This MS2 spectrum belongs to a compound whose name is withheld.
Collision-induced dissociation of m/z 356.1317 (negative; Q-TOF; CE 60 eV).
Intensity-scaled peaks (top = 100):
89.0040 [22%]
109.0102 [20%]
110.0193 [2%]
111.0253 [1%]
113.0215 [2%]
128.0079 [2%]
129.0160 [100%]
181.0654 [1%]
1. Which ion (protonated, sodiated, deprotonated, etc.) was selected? [M-H]-
2. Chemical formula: C17H21F2NO5
3. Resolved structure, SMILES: OC(=O)CC1CN(C(=O)C(Oc2ccc(F)cc2F)C(C)C)CCO1
